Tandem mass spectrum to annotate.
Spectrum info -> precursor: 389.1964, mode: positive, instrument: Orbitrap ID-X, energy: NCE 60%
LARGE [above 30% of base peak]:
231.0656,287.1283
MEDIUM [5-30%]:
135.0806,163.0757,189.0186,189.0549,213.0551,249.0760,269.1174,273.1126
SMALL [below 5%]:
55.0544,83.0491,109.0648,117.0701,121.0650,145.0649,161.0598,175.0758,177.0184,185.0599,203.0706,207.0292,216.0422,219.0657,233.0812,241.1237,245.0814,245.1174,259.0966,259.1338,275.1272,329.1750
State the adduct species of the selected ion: [M+H]+. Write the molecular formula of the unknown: C22H28O6. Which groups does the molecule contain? carboxylic acid; ketone; phenol; benzene ring. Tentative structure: CCCC(CC(=O)O)c1c2c(c(O)c3c1OC(C)C(C)C3=O)C=CC(C)(C)O2. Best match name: Isoapetalic acid.
